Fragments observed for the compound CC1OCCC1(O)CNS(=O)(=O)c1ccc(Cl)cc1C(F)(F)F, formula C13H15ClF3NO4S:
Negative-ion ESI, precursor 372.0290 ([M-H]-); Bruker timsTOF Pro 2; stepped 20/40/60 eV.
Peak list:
30-100%: [257.961 372.030]
5-30%: [168.002 174.962 178.988 193.999 194.985]
0-5%: [77.965 308.066]
